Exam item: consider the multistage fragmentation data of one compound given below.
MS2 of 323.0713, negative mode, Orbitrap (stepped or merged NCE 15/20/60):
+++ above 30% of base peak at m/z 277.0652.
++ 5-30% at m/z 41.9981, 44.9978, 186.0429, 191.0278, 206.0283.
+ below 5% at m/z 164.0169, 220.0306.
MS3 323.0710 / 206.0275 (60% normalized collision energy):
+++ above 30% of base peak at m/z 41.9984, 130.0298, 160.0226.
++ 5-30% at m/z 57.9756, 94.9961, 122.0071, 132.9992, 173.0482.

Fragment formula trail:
C14H15N2O5S-, minus C4H7NO3 gives C10H8NO2S-
Adduct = [M+HCOO]-
Formula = C13H14N2O3S
Smiles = CC1(O)CN(C(=O)c2ccc3c(c2)NC(=O)CS3)C1
